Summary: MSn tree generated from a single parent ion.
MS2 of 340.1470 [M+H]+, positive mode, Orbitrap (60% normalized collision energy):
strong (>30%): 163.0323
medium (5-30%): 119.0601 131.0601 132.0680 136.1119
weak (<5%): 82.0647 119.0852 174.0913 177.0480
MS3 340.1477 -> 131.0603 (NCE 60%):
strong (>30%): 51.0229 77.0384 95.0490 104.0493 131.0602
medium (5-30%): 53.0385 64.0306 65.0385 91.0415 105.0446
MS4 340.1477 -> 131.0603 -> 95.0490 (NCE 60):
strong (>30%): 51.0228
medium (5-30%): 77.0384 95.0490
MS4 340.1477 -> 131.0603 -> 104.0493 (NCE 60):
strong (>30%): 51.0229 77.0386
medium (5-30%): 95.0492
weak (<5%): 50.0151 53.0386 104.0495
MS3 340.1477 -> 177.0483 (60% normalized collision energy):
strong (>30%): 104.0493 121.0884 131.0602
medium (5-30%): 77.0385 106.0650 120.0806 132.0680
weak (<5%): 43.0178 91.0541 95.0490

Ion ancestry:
C19H22N3OS+ -(C11H15NOS)-> C8H7N2+ -(CHN)-> C7H6N+
C19H22N3OS+ -(C10H13NO)-> C9H9N2S+
1. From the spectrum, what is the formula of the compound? C19H21N3OS
2. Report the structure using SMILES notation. Cc1cc(C)c(NC(=O)CSCc2nc3ccccc3[nH]2)c(C)c1
3. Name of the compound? 2-[(1H-benzimidazol-2-ylmethyl)sulfanyl]-N-mesitylacetamide
